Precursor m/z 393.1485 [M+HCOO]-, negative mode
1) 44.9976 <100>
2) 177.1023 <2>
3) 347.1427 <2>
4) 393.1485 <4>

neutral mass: 348.1508
formula: C18H24N2O3S
smiles: O=C(NCCCc1ccccc1)NCC(OCCO)c1cccs1
instrument: Orbitrap ID-X
collision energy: stepped or merged NCE 15/20/60
